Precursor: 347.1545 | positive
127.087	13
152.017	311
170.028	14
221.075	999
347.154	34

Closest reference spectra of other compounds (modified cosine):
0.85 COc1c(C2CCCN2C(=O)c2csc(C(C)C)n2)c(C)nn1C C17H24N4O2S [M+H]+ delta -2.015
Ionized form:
[M+H]+
Which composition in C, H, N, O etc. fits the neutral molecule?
C17H22N4O2S
Major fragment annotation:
221.075 C11H13N2OS+; 152.017 C7H6NOS+
How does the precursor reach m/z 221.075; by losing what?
C6H10N2O
Annotated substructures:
amide, methoxy, pyrrolidine, pyrazole, thiazole
SMILES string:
N1(C(=O)c2csc(C3CC3)n2)CCCC1c1c(C)nn(C)c1OC
Instrument:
Bruker timsTOF Pro 2
Energy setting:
20 eV
CCS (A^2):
184.3
